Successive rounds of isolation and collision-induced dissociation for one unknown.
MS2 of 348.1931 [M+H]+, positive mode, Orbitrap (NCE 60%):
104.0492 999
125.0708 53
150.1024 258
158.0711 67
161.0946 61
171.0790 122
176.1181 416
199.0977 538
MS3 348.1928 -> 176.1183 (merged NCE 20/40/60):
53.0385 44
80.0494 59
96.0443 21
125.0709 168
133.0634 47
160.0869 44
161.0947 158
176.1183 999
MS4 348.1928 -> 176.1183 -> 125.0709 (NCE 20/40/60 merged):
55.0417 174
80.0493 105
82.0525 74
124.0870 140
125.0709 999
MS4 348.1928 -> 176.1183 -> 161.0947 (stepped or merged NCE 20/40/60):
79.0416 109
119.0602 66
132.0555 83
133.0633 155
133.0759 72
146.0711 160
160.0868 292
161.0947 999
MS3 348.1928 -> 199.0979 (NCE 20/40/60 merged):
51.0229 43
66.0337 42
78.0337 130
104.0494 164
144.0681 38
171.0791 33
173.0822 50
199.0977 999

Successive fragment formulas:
C19H22N7+ -(C9H8N4)-> C10H14N3+ -(CH3)-> C9H11N3+
C19H22N7+ -(C8H11N3)-> C11H11N4+
Neutral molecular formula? C19H21N7
Translate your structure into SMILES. n1nc(-c2ccncc2)ccc1N1CCN(c2ncc(CC)cn2)CC1
